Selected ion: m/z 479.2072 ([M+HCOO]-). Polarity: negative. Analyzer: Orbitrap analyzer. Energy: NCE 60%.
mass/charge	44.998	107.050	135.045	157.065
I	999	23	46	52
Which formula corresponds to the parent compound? C24H31FO6. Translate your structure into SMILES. C1C(F)C2=CC(=O)C=CC2(C)C2C(O)CC3(C)C(CC4OC(C)(C)OC43C(=O)CO)C12. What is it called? flunisolide.
